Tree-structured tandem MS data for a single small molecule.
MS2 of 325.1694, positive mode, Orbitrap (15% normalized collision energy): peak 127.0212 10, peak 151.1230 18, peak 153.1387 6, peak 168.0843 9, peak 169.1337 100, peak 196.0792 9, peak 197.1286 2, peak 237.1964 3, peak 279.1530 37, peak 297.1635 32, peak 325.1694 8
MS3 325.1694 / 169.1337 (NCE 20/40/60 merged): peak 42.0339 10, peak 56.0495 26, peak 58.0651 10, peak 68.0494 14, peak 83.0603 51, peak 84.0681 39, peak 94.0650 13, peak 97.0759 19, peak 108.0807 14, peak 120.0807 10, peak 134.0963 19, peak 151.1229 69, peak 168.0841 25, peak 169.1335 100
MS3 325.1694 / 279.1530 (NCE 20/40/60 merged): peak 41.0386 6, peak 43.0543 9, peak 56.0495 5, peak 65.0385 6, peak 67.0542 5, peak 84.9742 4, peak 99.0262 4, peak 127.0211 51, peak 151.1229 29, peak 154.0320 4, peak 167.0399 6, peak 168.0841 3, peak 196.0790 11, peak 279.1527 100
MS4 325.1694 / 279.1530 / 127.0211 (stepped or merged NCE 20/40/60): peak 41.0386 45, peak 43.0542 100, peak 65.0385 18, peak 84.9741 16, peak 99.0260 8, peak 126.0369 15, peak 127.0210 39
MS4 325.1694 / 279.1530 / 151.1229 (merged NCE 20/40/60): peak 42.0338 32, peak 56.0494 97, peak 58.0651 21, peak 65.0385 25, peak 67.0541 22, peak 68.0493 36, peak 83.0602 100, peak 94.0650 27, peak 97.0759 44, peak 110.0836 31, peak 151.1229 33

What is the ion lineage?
C15H25N4O2S+, minus C6H8N2OS gives C9H17N2O+
C15H25N4O2S+, minus H2N2O gives C15H23N2OS+, minus C6H8OS gives C9H15N2+
adduct: [M+H]+
formula: C15H24N4O2S
smiles: n1nc(CCC)c(C(=O)N2CCN(CC(O)C3CC3)CC2)s1
